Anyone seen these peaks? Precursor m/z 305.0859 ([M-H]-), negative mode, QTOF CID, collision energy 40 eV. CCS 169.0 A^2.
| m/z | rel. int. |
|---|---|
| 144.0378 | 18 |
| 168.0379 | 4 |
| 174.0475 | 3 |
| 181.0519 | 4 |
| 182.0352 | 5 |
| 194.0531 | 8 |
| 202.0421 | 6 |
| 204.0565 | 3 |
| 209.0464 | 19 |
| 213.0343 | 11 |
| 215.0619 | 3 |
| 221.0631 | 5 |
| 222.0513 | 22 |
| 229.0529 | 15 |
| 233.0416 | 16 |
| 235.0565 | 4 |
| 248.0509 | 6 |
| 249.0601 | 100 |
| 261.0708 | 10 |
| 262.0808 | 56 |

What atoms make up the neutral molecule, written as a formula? C14H12F2N4O2. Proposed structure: CC1Oc2ccc(Nc3cc(C(F)F)ncn3)cc2NC1=O.
